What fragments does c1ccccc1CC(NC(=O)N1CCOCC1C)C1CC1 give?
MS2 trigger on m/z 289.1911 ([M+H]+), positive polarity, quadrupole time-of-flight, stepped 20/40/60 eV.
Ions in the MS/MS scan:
strong (>30%): 289.192 [C17H25N2O2+] 91.055 [C7H7+] 128.070 [C6H10NO2+] 102.092 [C5H12NO+]
medium (5-30%): 145.101 [C11H13+] 70.029 [C3H4NO+] 117.070 [C9H9+] 72.045 [C3H6NO+] 115.055 [C9H7+] 130.078 [C10H10+] 105.070 [C8H9+]
weak (<5%): 143.086 [C11H11+]
CCS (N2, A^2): 167.4
